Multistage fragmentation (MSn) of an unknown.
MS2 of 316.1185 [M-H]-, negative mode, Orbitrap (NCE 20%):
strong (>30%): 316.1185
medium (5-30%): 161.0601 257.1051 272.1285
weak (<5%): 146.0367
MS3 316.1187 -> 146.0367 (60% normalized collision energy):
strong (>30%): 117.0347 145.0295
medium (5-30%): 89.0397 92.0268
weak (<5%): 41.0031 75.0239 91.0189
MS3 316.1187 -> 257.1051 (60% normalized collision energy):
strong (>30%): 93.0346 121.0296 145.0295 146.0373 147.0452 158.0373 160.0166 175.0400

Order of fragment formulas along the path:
C17H18NO5- -(C8H12NO3)-> C9H6O2-
C17H18NO5- -(C2H3O2)-> C15H15NO3-
{"formula": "C17H19NO5", "smiles": "COc1ccc2c(c1)C=C(C(=O)N1CCC(C(=O)O)CC1)CO2"}
